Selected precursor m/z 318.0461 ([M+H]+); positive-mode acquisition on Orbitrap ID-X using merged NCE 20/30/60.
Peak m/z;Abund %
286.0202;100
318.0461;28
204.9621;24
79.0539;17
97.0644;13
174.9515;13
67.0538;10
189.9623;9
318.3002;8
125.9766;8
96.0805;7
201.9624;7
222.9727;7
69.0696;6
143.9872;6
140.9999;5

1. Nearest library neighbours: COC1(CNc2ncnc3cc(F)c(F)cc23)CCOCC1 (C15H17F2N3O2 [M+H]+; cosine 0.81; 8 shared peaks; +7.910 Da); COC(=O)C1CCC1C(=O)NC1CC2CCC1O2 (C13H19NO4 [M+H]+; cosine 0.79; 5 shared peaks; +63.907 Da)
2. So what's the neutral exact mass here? 317.0392
3. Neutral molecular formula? C12H15NO5S2
4. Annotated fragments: 286.0202 C11H12NO4S2+; 204.9621 C6H5O4S2+; 79.0539 C6H7+
5. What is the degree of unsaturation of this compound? 6
6. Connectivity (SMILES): COC(=O)c1sccc1S(=O)(=O)N1C2CCC1COC2
